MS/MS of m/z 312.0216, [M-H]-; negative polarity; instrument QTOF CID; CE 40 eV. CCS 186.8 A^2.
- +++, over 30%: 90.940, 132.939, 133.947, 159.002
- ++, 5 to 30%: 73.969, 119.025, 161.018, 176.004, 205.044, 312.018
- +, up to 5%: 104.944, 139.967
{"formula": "C12H12ClN3O3S", "smiles": "CCOc1ncccc1CNC(=O)c1snc(O)c1Cl"}
